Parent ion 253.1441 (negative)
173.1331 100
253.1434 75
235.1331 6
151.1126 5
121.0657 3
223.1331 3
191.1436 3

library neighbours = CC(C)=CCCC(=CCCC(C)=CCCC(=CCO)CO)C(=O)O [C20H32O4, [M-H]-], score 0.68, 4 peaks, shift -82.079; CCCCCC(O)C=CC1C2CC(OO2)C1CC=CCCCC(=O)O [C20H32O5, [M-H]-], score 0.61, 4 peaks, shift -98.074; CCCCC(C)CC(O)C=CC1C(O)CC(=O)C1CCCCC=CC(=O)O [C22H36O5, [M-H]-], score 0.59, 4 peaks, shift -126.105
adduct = [M-H]-
formula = C14H22O4
rdbe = 4
np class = Terpenoids; Sesquiterpenoids; Cadinane sesquiterpenoids
groups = carboxylic acid; alcohol
smiles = CC(C)C1CCC(CO)=CC1C=C(CO)C(=O)O
name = Gliocladic acid
reported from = Trichoderma virens
instrument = Orbitrap ID-X
collision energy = stepped or merged NCE 20/30/60
